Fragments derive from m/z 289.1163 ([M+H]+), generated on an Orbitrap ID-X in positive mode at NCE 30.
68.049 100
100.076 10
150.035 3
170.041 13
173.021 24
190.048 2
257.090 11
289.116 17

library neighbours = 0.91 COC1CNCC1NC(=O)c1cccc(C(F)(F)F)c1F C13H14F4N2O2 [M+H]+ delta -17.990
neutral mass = 288.1086
formula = C13H15F3N2O2
smiles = COC1CNCC1NC(=O)c1ccccc1C(F)(F)F
